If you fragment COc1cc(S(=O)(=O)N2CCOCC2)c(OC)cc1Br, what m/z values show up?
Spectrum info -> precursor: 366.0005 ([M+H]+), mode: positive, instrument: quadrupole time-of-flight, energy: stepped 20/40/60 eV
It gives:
78.0465 65
86.0602 33 C4H8NO+
108.0568 100 C7H8O+
136.0520 36 C8H8O2+
154.9495 33 C6H4Br+
169.9365 22 C6H3BrO+
214.9691 45 C8H8BrO2+
278.9329 40 C8H8BrO4S+
366.0016 41 C12H17BrNO5S+
